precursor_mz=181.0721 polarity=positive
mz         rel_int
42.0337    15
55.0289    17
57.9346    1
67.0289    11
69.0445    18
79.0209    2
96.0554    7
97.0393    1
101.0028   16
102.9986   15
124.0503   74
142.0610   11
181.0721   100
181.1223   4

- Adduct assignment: [M+H]+
- Monoisotopic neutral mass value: 180.0647
- Which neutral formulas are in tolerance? C7H8N4O2 (+0.5 ppm), C7H16OS2 (+3.1 ppm)
- State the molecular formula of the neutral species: C7H8N4O2
- Total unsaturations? 6
- Biosynthetic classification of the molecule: Alkaloids > Pseudoalkaloids > Purine alkaloids
- Annotation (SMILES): n1(C)c(=O)[nH]c2ncn(C)c2c1=O
- Name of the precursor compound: paraxanthine
- Occurs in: Mus musculus, Citrus maxima
- MS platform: Orbitrap ID-X
- Which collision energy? NCE 20/45/60 merged
